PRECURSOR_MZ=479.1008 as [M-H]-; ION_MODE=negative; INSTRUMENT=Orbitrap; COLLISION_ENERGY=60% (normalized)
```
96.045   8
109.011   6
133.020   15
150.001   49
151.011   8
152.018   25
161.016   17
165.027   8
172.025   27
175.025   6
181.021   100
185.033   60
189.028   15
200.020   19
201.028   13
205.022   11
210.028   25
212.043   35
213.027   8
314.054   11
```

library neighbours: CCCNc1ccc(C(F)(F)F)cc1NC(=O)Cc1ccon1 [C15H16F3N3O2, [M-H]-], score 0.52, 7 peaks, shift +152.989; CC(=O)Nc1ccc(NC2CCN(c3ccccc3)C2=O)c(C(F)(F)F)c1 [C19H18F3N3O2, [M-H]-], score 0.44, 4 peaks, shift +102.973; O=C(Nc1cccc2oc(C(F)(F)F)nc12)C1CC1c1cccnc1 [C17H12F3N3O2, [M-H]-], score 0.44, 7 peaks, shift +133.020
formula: C21H19F3N4O4S
fragments: 212.043 C9H5F3N3-; 189.028 C7H4F3N2O-; 185.033 C8H4F3N2-; 151.011 C7HF2N2-; 150.001 C7H4NOS-; 109.011 C6H5S-; 96.045 C5H6NO-
rdbe: 13
groups: amide, aniline nitrogen, nitro, thioether, benzene ring, trifluoromethyl
smiles: Cc1cc(CSc2ccccc2C(=O)NCCNc2ccc(C(F)(F)F)cc2[N+](=O)[O-])on1
